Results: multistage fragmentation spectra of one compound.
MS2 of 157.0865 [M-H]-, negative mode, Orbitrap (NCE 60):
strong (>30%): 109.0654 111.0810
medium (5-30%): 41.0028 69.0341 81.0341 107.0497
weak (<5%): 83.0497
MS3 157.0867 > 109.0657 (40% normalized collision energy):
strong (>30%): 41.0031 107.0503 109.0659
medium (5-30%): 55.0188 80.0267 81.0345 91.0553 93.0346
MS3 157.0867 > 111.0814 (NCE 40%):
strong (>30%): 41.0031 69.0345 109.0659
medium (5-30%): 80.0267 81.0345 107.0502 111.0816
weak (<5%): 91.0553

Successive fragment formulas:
C8H13O3- -(CH4O2)-> C7H9O-
C8H13O3- -(CH2O2)-> C7H11O-
formula: C8H14O3
smiles: CC1CCC(O)(C(=O)O)CC1
name: 1-hydroxy-4-methylcyclohexane-1-carboxylic acid
